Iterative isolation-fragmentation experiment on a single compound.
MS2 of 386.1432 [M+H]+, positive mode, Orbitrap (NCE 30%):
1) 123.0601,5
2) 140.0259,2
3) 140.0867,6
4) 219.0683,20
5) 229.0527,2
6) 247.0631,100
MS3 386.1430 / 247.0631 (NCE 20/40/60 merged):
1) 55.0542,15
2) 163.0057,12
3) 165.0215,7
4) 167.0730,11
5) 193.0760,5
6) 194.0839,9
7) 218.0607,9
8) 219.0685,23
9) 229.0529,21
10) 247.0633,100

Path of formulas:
C21H22ClFN3O+, minus C8H10FN gives C13H12ClN2O+
formula: C21H21ClFN3O
smiles: N#Cc1cc(Cl)ccc1N1CCC(C(=O)NCCc2ccccc2F)CC1
